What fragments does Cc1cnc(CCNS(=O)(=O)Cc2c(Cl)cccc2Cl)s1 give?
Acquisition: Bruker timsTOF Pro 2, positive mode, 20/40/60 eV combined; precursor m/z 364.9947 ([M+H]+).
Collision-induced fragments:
114.038 104
123.000 70
124.008 28
158.977 999
188.003 22
272.006 66
301.033 39
364.995 225
